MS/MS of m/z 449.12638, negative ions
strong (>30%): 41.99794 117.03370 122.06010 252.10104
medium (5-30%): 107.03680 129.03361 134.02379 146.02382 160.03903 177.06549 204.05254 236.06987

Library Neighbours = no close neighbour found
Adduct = [M+Cl]-
Candidate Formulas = C20H22F4N2O3 (+0.8 ppm), C25H22N2O4 (-2.4 ppm), C19H27ClN2O6 (+2.9 ppm), C17H24ClFN6O3 (-3.1 ppm), C13H28ClFN8S2 (+4.6 ppm); 79 CHNOPSFCl formulas within 5 ppm
Formula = C25H22N2O4
Fragments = 177.06549 C9H9N2O2-, 160.03903 C9H6NO2-, 122.06010 C7H8NO-, 117.03370 C8H5O-, 41.99794 CNO-
Diagnostic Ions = 41.99794 = cyanate
Rdbe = 16
Smiles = COc1cccc(NC(=O)C(Cc2ccccc2)NC(=O)c2cc3ccccc3o2)c1
Name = EiM08-08779
Instrument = Orbitrap ID-X
Collision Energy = NCE 60%
